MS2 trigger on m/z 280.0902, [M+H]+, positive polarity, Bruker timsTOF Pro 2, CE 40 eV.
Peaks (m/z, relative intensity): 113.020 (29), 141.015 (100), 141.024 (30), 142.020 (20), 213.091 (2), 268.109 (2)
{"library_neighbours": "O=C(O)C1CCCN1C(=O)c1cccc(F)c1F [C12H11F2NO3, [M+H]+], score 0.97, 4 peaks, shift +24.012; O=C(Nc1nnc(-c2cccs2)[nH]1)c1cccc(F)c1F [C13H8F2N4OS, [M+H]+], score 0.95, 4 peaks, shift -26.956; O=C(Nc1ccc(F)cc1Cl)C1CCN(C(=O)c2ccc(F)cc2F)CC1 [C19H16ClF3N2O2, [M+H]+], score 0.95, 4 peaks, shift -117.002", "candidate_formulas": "C14H15FNO2P (+1.7 ppm), C12H16ClF2NO2 (-3.0 ppm), C13H11F2N3O2 (+3.5 ppm), C12H13N3O5 (-9.3 ppm); 28 CHNOPSFCl formulas within 10 ppm", "formula": "C13H11F2N3O2", "smiles": "O=C(NCc1nc(C2CC2)no1)c1cccc(F)c1F", "name": "N-[(3-cyclopropyl-1,2,4-oxadiazol-5-yl)methyl]-2,3-difluorobenzamide"}
